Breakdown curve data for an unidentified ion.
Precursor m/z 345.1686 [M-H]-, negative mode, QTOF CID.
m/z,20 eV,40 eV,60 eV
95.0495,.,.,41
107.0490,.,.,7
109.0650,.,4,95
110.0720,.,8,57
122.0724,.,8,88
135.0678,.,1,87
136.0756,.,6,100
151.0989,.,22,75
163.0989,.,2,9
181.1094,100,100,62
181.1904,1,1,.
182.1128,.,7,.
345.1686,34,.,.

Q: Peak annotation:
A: 181.1094 C8H13N4O-; 151.0989 C7H11N4-; 135.0678 C6H7N4-; 122.0724 C6H8N3-; 110.0720 C5H8N3-; 95.0495 C6H7O-
Q: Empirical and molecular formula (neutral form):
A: C16H22N6O3
Q: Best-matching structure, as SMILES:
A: CCc1n[nH]c(C2CN(C(=O)CCc3nc(C4CC4)no3)CCO2)n1
